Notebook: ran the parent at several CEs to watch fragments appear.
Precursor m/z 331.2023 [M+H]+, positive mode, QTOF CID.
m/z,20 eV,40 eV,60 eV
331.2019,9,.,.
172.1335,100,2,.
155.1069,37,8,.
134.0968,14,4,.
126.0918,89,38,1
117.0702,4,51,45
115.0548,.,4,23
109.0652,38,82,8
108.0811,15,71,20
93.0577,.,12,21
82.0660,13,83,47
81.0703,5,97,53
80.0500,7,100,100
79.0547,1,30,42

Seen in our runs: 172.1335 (C9H18NO2+) tops the low-energy scan, 80.0500 (C5H6N+) tops the high-energy scan.
fragments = 172.1335 C9H18NO2+; 155.1069 C9H15O2+; 134.0968 C9H12N+; 126.0918 C7H12NO+; 117.0702 C9H9+; 115.0548 C9H7+; 109.0652 C7H9O+; 108.0811 C7H10N+
formula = C19H26N2O3
smiles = CCOC1CC(NC(=O)NC2Cc3ccccc3C2)C12CCCO2
